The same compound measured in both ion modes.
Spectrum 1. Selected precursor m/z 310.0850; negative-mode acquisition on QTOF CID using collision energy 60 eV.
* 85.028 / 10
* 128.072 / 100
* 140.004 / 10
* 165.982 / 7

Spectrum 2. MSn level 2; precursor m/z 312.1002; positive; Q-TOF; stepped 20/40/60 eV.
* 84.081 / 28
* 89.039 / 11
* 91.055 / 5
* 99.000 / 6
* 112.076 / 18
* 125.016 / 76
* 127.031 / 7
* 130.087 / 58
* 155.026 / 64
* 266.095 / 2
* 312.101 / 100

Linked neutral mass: 311.0923 from 310.0850 as [M-H]-; 311.0929 from 312.1002 as [M+H]+
{"formula": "C15H18ClNO4", "fragments": "from the [M+H]+ precursor, 155.026 C8H8ClO+; 130.087 C6H12NO2+; 125.016 C7H6Cl+; 112.076 C6H10NO+; 84.081 C5H10N+", "smiles": "COc1ccc(Cl)cc1CC(=O)N1CCC(C)(C(=O)O)C1"}
